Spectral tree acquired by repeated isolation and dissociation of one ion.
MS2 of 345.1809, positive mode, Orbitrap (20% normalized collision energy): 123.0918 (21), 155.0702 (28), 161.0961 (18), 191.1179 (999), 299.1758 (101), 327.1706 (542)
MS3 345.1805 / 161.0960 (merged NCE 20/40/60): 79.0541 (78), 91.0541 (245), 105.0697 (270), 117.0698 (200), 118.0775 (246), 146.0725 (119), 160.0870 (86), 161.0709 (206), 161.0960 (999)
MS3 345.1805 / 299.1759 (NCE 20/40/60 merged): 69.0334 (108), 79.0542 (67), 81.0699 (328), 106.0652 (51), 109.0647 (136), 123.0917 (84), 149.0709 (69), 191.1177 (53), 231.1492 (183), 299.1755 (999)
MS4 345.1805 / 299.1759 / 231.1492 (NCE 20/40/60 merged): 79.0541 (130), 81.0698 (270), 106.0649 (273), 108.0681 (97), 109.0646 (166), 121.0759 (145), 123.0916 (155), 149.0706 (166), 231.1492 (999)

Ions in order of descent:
C19H25N2O4+, minus CH2O2 gives C18H23N2O2+, minus C4H4O gives C14H19N2O+
1. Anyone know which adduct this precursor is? [M+H]+
2. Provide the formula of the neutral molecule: C19H24N2O4
3. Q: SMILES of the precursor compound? Cc1c(NC(=O)C2CC2)cccc1NC(=O)C1CCCCC1C(=O)O
